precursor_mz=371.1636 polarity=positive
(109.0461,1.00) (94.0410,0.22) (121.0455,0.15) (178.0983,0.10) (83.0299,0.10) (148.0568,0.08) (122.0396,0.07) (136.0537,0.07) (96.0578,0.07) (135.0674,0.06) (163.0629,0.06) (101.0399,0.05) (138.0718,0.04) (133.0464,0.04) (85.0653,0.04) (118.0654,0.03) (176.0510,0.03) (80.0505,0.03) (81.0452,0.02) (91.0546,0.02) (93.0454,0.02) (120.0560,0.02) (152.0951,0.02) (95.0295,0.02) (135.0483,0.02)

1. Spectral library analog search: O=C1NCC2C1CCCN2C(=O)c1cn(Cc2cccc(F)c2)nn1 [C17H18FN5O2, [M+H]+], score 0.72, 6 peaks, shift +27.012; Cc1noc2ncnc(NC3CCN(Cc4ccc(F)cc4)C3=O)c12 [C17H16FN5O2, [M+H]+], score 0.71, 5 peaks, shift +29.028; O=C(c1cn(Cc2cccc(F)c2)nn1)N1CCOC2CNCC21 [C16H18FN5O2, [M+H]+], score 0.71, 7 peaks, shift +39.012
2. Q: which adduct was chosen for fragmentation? [M+H]+
3. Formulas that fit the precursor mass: C12H24ClF5N4O (+1.2 ppm), C18H19FN6O2 (+2.6 ppm), C17H26F4O2S (-7.1 ppm); 83 CHNOPSFCl formulas within 10 ppm
4. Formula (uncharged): C18H19FN6O2
5. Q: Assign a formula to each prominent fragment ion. 118.0654 C8H8N+; 109.0461 C7H6F+; 85.0653 C5H9O+
6. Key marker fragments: 109.0461 = fluorobenzyl; 91.0546 = benzyl/tropylium
7. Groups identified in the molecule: amide; benzene ring; pyrazole; aryl fluoride
8. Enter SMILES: O=C(Nc1cnn(CC2CCCO2)c1)c1cn(Cc2cccc(F)c2)nn1
9. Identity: 1-[(3-fluorophenyl)methyl]-N-{1-[(oxolan-2-yl)methyl]-1H-pyrazol-4-yl}-1H-1,2,3-triazole-4-carboxamide
10. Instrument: Bruker timsTOF Pro 2
11. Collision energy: 60 eV
12. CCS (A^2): 199.9
